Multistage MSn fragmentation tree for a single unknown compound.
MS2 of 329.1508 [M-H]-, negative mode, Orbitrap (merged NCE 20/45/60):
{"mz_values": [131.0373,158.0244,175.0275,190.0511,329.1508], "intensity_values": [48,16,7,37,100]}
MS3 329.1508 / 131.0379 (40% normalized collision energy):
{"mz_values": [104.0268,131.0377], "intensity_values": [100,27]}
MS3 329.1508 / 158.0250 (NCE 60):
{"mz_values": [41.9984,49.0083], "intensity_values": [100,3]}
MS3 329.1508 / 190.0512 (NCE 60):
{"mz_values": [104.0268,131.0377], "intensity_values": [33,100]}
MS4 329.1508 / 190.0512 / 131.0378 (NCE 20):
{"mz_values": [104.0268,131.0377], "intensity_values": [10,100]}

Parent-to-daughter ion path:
C18H21N2O4-, minus C10H16NO3 gives C8H5NO-
C18H21N2O4-, minus C9H17NO2 gives C9H4NO2-
C18H21N2O4-, minus C8H13NO gives C10H8NO3-, minus C2H3O2 gives C8H5NO-
Formula	C18H22N2O4
Smiles	COC(=O)c1cc2cc(NC(=O)CCC3CCNCC3)ccc2o1
